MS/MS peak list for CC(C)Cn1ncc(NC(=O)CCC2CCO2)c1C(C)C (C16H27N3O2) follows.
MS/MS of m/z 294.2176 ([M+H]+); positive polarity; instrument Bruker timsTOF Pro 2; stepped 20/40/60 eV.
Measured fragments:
ProductMz	Abund %	assignment
82.0403	13.3
84.0560	10.5
110.0357	11.6
124.0879	9.6	C6H10N3+
138.1033	10.6	C7H12N3+
140.1190	11.5	C7H14N3+
182.1660	27.7	C10H20N3+
208.1451	10.0	C11H18N3O+
234.1605	16.1	C13H20N3O+
264.2075	22.6	C15H26N3O+
276.2076	25.9	C16H26N3O+
294.2181	100.0	C16H28N3O2+
CCS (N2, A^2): 172.6
